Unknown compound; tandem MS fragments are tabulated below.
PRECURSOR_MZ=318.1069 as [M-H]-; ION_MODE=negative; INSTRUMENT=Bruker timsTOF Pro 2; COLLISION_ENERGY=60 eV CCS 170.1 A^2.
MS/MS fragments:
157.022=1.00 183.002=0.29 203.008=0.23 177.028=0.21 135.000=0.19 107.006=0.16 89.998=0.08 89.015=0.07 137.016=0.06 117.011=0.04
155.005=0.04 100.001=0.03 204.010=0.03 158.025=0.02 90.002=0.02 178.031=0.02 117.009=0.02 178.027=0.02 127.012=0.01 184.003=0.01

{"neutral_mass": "319.1144", "precursor_ion": "C13H15F3N3O3-", "fragments": "203.008 C7H2F3N2O2-; 183.002 C7HF2N2O2-; 157.022 C6H3F2N2O-", "formula": "C13H16F3N3O3", "rdbe": "6", "groups": "urea, pyridine, trifluoromethyl", "smiles": "O=C(NCC1CCCOC1)Nc1cc(C(F)(F)F)c[nH]c1=O", "name": "1-[(oxan-3-yl)methyl]-3-[2-oxo-5-(trifluoromethyl)-1,2-dihydropyridin-3-yl]urea"}
